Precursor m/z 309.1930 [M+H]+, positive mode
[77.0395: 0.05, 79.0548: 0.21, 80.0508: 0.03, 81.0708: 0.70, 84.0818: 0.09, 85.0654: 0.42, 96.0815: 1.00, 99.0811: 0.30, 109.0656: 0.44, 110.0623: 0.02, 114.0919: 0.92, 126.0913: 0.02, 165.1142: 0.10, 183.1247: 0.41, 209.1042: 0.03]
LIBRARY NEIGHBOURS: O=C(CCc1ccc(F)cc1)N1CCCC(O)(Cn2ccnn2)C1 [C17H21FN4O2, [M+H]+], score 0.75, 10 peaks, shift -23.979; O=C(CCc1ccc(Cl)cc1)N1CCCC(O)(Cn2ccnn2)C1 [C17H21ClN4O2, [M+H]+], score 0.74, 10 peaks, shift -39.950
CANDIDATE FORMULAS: C15H24N4O3 (+2.9 ppm), C15H32O2S2 (+4.4 ppm), C10H25ClN8O (+5.6 ppm), C9H25N8O2P (+6.2 ppm); 14 CHNOPSFCl formulas within 10 ppm
FORMULA: C15H24N4O3
FRAGMENTS: 114.0919 C6H12NO+, 96.0815 C6H10N+, 81.0708 C6H9+
SMILES: O=C(N1CCCC(O)(Cn2ccnn2)C1)C1(O)CCCCC1
NAME: 1-(1-hydroxycyclohexanecarbonyl)-3-[(1H-1,2,3-triazol-1-yl)methyl]piperidin-3-ol
INSTRUMENT: Bruker timsTOF Pro 2
COLLISION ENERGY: 40 eV
CCS: 169.3
